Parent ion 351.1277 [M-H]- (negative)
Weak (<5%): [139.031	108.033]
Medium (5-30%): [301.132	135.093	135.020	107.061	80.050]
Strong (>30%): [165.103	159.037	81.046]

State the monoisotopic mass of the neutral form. 352.1347
What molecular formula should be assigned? C16H18F2N4O3
Major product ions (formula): 301.132 C15H17N4O3-, 165.103 C9H13N2O-, 159.037 C6H5F2N2O-, 135.093 C8H11N2-, 135.020 C6H3N2O2-, 107.061 C6H7N2-, 81.046 C4H5N2-, 80.050 C5H6N-
Substructures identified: amide, pyridine, pyrazole
Write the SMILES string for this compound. Cc1c(C(=O)Nc2ccc(OC(F)F)nc2)cnn1C1CCOCC1
Instrument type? Orbitrap ID-X
Which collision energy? NCE 45
